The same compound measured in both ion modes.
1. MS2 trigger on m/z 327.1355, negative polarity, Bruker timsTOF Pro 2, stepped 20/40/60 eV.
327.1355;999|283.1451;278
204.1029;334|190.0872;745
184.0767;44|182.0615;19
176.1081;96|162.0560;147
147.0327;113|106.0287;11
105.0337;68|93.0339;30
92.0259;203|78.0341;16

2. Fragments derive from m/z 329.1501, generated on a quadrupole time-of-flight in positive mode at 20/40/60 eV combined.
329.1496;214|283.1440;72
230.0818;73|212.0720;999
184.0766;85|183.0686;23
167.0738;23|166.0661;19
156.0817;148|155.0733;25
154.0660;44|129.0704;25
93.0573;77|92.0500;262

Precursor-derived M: 328.1428 from 327.1355 as [M-H]-, 328.1428 from 329.1501 as [M+H]+.
{"formula": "C18H20N2O4", "fragments": "from the [M-H]- precursor, 283.1451 C17H19N2O2-; 204.1029 C12H14NO2-; 190.0872 C11H12NO2-; 162.0560 C9H8NO2-; 92.0259 C6H4O-", "name": "2-({3-[(pyridin-3-yl)methoxy]phenyl}formamido)pentanoic acid", "smiles": "CCCC(NC(=O)c1cccc(OCc2cccnc2)c1)C(=O)O"}
